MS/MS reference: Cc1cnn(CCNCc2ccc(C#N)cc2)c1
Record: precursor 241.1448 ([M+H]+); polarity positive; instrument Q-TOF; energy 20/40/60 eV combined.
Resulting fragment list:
1) mass=83.0603, height=3 [C4H7N2+]
2) mass=89.0389, height=32 [C7H5+]
3) mass=90.0340, height=2 [C6H4N+]
4) mass=116.0501, height=100 [C8H6N+]
5) mass=130.0655, height=3 [C9H8N+]
6) mass=159.0923, height=54 [C10H11N2+]
7) mass=241.1452, height=5 [C14H17N4+]
CCS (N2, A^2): 162.6
